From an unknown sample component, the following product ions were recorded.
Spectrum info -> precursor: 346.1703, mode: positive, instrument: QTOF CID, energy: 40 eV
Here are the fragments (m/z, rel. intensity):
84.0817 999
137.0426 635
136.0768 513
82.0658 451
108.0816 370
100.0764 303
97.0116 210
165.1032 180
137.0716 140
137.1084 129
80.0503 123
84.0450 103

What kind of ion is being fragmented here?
[M+H]+
Molecular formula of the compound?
C17H23N5OS
Identify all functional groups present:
amide, secondary amine, piperidine, pyrrolidine, thiophene
Propose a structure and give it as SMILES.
Cc1c(C(=O)N2CCCC2c2cccs2)nnn1C1CCNCC1
